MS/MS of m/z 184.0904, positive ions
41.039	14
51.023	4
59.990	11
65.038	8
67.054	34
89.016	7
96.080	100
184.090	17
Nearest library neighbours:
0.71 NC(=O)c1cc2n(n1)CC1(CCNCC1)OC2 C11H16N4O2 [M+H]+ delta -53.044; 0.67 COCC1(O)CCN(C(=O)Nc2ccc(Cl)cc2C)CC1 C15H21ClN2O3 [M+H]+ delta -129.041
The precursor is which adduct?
[M+H]+
What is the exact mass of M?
183.0830
Formula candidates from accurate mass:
C8H13N3S (+0.6 ppm), C7H15ClFNO (+2.8 ppm), C6H15FNO2P (+3.7 ppm)
Which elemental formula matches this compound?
C8H13N3S
Seeing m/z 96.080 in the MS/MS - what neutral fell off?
C2H4N2S
Substructure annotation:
tertiary amine; alkyne
Q: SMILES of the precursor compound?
C#CC(C)(C)N1CNC(=S)NC1
MS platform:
Orbitrap ID-X, MSn scans merged into one pseudo-MS2
Which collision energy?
NCE 15/20/40/60 merged
